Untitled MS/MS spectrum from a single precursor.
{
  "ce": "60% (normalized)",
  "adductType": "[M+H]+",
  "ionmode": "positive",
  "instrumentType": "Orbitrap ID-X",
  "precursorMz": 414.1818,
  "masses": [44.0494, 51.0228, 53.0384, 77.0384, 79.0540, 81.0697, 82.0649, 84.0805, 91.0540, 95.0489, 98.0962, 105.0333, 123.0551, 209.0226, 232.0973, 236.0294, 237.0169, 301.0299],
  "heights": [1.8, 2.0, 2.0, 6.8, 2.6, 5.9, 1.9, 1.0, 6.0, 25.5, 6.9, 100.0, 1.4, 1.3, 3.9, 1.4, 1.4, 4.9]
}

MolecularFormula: C25H23N3O3. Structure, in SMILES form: COC(=O)c1ccc2c(c1)nc(NC(=O)c1ccccc1)n2CCCc1ccccc1.
